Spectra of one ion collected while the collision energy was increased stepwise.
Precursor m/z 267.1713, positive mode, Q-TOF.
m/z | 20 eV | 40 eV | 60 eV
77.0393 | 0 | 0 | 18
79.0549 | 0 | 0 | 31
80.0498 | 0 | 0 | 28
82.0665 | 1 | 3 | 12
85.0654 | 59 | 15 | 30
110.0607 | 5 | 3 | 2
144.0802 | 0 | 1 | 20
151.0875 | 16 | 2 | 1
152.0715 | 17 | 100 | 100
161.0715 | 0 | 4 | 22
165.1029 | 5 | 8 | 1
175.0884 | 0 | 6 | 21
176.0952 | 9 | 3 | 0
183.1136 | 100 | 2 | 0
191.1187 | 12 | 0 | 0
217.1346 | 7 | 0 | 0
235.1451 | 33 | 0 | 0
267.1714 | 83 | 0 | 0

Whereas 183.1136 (C9H15N2O2+) is the most intense fragment under gentle conditions, 152.0715 (C8H10NO2+) prevails under harsh ones.
1. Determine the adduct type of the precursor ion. [M+H]+
2. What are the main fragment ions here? 235.1451 C13H19N2O2+, 191.1187 C11H15N2O+, 183.1136 C9H15N2O2+, 175.0884 C10H11N2O+, 161.0715 C9H9N2O+, 152.0715 C8H10NO2+, 151.0875 C8H11N2O+, 85.0654 C5H9O+
3. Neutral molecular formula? C14H22N2O3
4. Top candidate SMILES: COC1CC(N(C)C(=O)c2cc(C(C)(C)C)on2)C1
